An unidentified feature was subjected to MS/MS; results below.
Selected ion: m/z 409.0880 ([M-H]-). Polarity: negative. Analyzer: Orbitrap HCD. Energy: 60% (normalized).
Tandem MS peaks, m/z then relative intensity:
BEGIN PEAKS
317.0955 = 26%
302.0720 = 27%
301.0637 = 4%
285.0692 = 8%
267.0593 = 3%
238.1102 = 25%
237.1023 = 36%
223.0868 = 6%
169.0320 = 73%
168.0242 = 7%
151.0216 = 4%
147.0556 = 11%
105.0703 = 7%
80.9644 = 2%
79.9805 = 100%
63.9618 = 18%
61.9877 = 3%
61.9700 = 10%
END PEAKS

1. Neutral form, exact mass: 410.0970
2. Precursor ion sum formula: C18H21N2O5S2-
3. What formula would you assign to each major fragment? 317.0955 C16H17N2O3S-; 302.0720 C15H14N2O3S-; 285.0692 C15H13N2O2S-; 169.0320 C8H9O2S-; 147.0556 C8H7N2O-; 79.9805 H2NO2S-; 63.9618 O2S-; 61.9700 NOS-
4. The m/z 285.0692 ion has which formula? C15H13N2O2S-
5. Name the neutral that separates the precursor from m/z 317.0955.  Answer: C2H4O2S
6. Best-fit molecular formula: C18H22N2O5S2
7. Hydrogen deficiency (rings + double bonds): 9
8. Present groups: methoxy; aniline nitrogen; sulfonamide; benzene ring
9. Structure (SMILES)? COc1ccc(N2CCCS2(=O)=O)cc1NS(=O)(=O)c1ccc(C)cc1C
